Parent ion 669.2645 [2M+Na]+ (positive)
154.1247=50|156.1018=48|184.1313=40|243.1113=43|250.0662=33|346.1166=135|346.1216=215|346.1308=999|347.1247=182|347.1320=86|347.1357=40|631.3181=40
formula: C17H17N5O2
smiles: O=c1[nH]c(NC2C=CC(CO)C2)nc2c1cnn2-c1ccccc1
instrument: Bruker timsTOF Pro 2
collision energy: stepped 20/40/60 eV
ccs: 245.2
